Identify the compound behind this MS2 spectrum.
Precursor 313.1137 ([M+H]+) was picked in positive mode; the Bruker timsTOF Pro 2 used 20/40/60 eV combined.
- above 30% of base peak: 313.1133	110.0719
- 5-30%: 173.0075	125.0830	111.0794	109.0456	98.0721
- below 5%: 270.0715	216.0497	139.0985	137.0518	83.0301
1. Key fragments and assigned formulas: 216.0497 C9H11FNO2S+, 173.0075 C7H6FO2S+, 109.0456 C7H6F+, 98.0721 C4H8N3+
2. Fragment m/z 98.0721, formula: C4H8N3+
3. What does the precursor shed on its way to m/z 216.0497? C4H7N3
4. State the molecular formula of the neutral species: C13H17FN4O2S
5. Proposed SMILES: N(C)(Cc1nnc(C)n1C)S(=O)(=O)c1cc(C)ccc1F
